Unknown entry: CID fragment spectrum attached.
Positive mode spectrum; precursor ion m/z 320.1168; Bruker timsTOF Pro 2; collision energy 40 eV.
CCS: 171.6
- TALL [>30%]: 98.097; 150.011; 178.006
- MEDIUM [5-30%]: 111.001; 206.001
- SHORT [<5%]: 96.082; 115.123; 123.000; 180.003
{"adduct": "[M+H]+", "formula": "C16H18ClN3O2", "smiles": "NCC1CCN(C(=O)c2conc2-c2ccc(Cl)cc2)CC1"}
